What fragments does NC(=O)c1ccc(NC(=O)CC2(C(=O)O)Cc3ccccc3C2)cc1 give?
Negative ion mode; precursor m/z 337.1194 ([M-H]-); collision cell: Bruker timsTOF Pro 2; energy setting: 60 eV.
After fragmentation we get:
mz,intensity,formula
92.050,100,C6H6N-
115.055,2,C9H7-
117.045,48,C7H5N2-
129.071,5,C10H9-
135.056,42,C7H7N2O-
156.058,5,C11H8O-
157.065,8,C11H9O-
Ion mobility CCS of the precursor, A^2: 185.4
